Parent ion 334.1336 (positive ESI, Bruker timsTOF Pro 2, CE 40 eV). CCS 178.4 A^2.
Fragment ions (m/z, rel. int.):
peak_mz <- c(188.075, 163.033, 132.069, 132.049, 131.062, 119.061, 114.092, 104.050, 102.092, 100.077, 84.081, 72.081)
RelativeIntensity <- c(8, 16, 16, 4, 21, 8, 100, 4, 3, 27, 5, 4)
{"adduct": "[M+H]+", "candidate_formulas": "C15H19N5O2S (+1.1 ppm), C14H23NO6S (+5.1 ppm), C19H21ClFNO (-9.7 ppm); 55 CHNOPSFCl formulas within 10 ppm", "formula": "C15H19N5O2S", "diagnostic_ions": "100.077 = methylene-morpholinium", "smiles": "CC1CN(C(=O)CSCc2nnnn2-c2ccccc2)CCO1", "name": "1-(2-methylmorpholin-4-yl)-2-{[(1-phenyl-1H-1,2,3,4-tetrazol-5-yl)methyl]sulfanyl}ethan-1-one"}
